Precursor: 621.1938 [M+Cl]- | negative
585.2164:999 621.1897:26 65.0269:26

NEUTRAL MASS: 586.2250
CANDIDATE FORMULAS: C19H34Cl2F6N10 (-0.9 ppm), C32H34N4O5S (-1.0 ppm), C26H42Cl2F6OS (+1.1 ppm), C27H38Cl2F2N6S (+3.4 ppm), C21H43Cl2F2N4O6P (-3.6 ppm); 323 CHNOPSFCl formulas within 5 ppm
FORMULA: C32H34N4O5S
FRAGMENTS: 585.2164 C32H33N4O5S-
NEUTRAL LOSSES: ClH (hydrogen chloride) to 585.2164
SMILES: COc1ccc(-c2cccc(C(=O)N(C)C)c2)cc1S(=O)(=O)Nc1cccc(NCCNC(=O)c2cccc(C)c2)c1
NAME: Orexin 2 Receptor Agonist
INSTRUMENT: Orbitrap ID-X
COLLISION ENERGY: NCE 15
